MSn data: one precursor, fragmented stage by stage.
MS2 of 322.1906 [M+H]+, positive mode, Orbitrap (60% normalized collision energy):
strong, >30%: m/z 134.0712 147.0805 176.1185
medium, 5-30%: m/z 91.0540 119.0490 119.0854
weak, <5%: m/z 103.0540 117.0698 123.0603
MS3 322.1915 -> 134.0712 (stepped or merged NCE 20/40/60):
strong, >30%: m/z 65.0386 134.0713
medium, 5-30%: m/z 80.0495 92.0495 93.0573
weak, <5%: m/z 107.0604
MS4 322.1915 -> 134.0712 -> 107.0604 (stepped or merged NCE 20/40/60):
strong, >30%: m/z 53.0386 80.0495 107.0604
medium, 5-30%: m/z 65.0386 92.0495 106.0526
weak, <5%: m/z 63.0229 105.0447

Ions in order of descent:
C20H24N3O+ -(C13H16O)-> C7H8N3+ -(CHN)-> C6H7N2+
1. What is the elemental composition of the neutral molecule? C20H23N3O
2. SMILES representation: C=CCc1cccc(CNc2nc3ccccc3n2CCC)c1O
